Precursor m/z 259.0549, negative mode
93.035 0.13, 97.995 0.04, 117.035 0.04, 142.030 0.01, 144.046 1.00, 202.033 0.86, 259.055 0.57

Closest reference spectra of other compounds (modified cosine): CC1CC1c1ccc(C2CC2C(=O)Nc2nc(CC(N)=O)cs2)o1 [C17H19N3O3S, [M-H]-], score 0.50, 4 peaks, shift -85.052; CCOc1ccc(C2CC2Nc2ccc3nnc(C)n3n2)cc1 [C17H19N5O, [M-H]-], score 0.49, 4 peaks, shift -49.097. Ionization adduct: [M-H]-. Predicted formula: C13H12N2O2S. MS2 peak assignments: 202.033 C11H8NOS-; 117.035 C8H5O-; 97.995 C3H2N2S-; 93.035 C6H5O-. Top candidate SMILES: CNC(=O)c1cnc(C=Cc2ccc(O)cc2)s1. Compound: 2-[2-(4-hydroxyphenyl)ethenyl]-N-methyl-1,3-thiazole-5-carboxamide. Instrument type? Bruker timsTOF Pro 2. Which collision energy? stepped 20/40/60 eV. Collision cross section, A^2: 163.2.
